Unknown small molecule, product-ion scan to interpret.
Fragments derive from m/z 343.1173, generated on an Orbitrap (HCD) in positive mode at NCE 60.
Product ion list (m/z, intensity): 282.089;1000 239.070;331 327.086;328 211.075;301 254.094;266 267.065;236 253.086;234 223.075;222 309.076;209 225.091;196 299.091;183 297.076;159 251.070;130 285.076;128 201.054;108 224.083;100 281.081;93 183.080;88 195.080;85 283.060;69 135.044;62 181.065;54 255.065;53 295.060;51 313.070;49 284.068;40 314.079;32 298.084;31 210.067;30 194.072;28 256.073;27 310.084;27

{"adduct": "[M+H]+", "formula": "C19H18O6", "smiles": "COc1ccc(-c2oc3cc(OC)cc(OC)c3c(=O)c2OC)cc1", "name": "Tetramethylkaempferol", "main_genus": "Kaempferia"}
